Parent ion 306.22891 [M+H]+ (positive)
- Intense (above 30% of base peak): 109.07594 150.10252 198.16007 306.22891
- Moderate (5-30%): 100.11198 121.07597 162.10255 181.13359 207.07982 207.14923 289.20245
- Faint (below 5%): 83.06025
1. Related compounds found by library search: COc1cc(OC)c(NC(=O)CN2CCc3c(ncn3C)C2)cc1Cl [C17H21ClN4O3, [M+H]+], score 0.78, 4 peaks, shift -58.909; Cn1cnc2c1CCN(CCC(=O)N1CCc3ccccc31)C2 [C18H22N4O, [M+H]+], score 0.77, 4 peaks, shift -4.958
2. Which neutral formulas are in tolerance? C16H27N5O (+0.2 ppm), C16H35NS2 (+1.8 ppm), C13H28FN5O2 (-3.5 ppm), C15H31NO5 (+4.6 ppm)
3. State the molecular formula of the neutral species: C16H27N5O
4. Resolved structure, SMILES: Cn1cncc1C1CN(CC(=O)N2CCCCCC2)CC1N
5. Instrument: Orbitrap ID-X
6. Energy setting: 30% (normalized)
